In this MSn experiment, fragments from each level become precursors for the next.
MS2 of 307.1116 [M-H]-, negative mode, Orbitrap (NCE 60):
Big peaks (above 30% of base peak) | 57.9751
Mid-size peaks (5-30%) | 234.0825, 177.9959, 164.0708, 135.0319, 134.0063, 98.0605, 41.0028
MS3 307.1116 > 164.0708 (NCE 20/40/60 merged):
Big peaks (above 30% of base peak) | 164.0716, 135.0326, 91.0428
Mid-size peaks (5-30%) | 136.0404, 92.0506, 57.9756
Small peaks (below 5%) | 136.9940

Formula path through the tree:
C15H19N2O3S- -(C6H9NOS)-> C9H10NO2-
- Formula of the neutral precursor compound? C15H20N2O3S
- SMILES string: CCOC(=O)c1ccc(NC(=S)N2CCC(O)CC2)cc1
